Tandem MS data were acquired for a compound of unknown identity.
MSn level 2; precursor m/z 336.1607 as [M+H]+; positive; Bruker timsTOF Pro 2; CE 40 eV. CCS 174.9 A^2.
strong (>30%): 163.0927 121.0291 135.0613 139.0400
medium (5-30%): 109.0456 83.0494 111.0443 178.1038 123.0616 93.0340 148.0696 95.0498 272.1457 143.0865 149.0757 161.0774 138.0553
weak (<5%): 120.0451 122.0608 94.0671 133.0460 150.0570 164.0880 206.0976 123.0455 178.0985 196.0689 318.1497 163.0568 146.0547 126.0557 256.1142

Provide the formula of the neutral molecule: C18H22FNO4. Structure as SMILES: CC1CCN(C(=O)C2=CC(O)C(O)C(O)C2)C1c1cccc(F)c1.
